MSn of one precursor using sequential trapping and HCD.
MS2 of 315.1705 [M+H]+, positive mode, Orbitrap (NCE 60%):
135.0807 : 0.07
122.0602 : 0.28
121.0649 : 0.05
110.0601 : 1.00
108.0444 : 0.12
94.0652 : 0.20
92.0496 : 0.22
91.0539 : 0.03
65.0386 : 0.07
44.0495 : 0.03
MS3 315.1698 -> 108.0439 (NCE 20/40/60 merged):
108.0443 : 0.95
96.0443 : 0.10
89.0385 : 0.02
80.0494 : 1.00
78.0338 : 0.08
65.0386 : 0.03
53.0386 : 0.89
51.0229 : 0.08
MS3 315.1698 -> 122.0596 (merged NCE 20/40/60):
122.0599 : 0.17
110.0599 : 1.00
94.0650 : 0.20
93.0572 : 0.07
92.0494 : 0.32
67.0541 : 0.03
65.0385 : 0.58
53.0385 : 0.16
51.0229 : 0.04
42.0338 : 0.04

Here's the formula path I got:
C18H23N2O3+ -(C12H17NO2)-> C6H6NO+
C18H23N2O3+ -(C11H15NO2)-> C7H8NO+
Formula	C18H22N2O3
Smiles	COc1cccc(CCC(=O)N(C)Cc2cccnc2OC)c1
Name	3-(3-METHOXYPHENYL)-N-[(2-METHOXYPYRIDIN-3-YL)METHYL]-N-METHYLPROPANAMIDE
